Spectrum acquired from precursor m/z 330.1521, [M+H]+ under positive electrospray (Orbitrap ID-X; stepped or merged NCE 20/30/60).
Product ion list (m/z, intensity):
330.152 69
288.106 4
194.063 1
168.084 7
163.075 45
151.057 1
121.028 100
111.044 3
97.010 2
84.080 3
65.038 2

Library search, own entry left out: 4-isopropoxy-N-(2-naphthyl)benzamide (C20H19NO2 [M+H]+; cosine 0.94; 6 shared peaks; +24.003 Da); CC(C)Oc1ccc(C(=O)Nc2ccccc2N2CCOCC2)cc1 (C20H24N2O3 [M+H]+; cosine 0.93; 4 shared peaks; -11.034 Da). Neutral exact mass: 329.1449. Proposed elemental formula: C19H23NO2S. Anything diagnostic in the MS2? 84.080 = tetrahydropyridinium (piperidine type). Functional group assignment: amide; benzene ring; piperidine; thiophene. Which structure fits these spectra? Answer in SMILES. CC(C)Oc1ccc(C(=O)N2CCC(c3ccsc3)CC2)cc1.
